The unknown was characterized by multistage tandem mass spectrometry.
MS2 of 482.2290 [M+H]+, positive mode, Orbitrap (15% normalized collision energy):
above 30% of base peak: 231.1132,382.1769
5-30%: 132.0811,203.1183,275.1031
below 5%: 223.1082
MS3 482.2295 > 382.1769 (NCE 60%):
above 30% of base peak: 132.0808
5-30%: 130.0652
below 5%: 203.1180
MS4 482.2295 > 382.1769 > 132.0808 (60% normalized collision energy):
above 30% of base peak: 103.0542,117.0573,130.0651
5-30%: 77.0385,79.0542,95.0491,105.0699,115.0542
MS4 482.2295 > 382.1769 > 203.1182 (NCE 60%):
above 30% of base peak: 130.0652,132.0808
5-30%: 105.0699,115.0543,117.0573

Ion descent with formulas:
C26H32N3O6+ -(C5H8O2)-> C21H24N3O4+ -(C12H14N2O4)-> C9H10N+
C26H32N3O6+ -(C5H8O2)-> C21H24N3O4+ -(C9H9NO3)-> C12H15N2O+
formula	C26H31N3O6
smiles	CC(NC(=O)C1Cc2ccccc2CN1C(=O)OC(C)(C)C)C(=O)Nc1ccc2c(c1)OCCO2
